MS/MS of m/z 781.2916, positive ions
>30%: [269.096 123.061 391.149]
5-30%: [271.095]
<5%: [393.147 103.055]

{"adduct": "[2M+H]+", "formula": "C20H23FN2O3S", "fragments": "269.096 C12H17N2O3S+, 123.061 C8H8F+", "smiles": "Cc1ccc(S(=O)(=O)N2CCCC2)cc1C(=O)NC(C)c1ccc(F)cc1", "name": "N-[1-(4-fluorophenyl)ethyl]-2-methyl-5-(pyrrolidine-1-sulfonyl)benzamide", "instrument": "Bruker timsTOF Pro 2", "collision_energy": "40 eV", "ccs": "274.9"}
